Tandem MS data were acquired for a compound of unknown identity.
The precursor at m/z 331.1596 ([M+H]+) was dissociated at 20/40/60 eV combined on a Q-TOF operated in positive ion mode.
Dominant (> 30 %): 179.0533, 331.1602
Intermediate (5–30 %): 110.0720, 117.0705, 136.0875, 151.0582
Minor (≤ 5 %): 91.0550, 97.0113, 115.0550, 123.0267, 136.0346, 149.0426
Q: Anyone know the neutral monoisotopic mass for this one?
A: 330.1514
Q: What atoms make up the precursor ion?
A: C17H23N4OS+
Q: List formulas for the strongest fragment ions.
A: 179.0533 C10H11OS+; 136.0875 C7H10N3+; 110.0720 C5H8N3+
Q: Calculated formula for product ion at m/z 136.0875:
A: C7H10N3+
Q: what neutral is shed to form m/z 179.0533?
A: C7H12N4
Q: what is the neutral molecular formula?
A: C17H22N4OS
Q: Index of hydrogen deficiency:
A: 9
Q: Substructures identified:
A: amide; thiophene
Q: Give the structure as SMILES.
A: O=C(NC(C)c1nnc2n1CCC2)c1csc2c1CCC(C)C2
